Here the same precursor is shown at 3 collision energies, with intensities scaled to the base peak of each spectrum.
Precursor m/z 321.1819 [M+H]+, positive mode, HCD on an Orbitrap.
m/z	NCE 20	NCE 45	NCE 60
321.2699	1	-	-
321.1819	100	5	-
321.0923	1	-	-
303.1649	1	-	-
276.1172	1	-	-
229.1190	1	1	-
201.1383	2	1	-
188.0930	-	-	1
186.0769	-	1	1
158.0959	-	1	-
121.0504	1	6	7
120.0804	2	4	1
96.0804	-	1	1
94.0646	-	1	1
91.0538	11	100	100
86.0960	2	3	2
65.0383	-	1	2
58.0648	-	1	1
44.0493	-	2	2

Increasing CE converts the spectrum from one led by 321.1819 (C18H21N6+) to one led by 91.0538 (C7H7+).
{"fragments": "91.0538 C7H7+", "formula": "C18H20N6", "smiles": "c1ccc(CN2CC3CN(c4ncnc5[nH]ncc45)CC3C2)cc1"}
